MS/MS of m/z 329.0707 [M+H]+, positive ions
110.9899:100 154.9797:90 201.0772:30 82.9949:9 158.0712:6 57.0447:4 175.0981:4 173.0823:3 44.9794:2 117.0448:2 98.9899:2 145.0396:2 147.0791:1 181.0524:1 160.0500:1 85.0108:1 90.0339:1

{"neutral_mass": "328.0630", "formula": "C15H12N4O3S", "fragments": "201.0772 C10H9N4O+; 154.9797 C6H3O3S+; 110.9899 C5H3OS+", "smiles": "Cc1nc(-c2cccc(NC(=O)c3ccc(C(=O)O)s3)c2)n[nH]1", "instrument": "Orbitrap ID-X", "collision_energy": "NCE 60%"}
